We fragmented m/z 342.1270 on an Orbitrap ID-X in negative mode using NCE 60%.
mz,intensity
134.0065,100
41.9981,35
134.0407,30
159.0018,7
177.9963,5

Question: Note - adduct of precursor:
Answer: [M-H]-
Question: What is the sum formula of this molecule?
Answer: C18H21N3O2S
Question: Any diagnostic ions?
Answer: 41.9981 = cyanate
Question: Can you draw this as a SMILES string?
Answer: O=C(NC1CC(=O)N(C2CCCCC2)C1)c1cnc2ccsc2c1
